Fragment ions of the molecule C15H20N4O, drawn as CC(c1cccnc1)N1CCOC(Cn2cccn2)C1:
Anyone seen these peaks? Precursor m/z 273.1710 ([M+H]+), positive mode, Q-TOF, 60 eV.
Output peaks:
strong (>30%): 77.0404 [C6H5+] 78.0353 [C5H4N+] 106.0660 [C7H8N+]
medium (5-30%): 79.0557 80.0508 [C5H6N+] 125.0718 [C6H9N2O+]
weak (<5%): 81.0460 [C4H5N2+] 93.0582 [C6H7N+] 104.0504 [C7H6N+] 108.0819 [C7H10N+]
CCS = 161.2
